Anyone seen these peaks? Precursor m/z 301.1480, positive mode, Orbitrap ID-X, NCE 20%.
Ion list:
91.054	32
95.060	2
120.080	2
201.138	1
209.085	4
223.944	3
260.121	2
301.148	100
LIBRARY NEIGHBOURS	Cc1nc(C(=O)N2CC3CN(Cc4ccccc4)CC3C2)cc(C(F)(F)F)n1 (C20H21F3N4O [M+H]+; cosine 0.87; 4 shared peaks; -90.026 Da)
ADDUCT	[M+H]+
FORMULA	C16H20N4S
PRECURSOR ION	C16H21N4S+
NEUTRAL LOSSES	C7H8 (toluene) to 209.085
DIAGNOSTIC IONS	91.054 = benzyl/tropylium
SMILES	Cc1nsc(N2CC3CN(Cc4ccccc4)CC3C2)n1
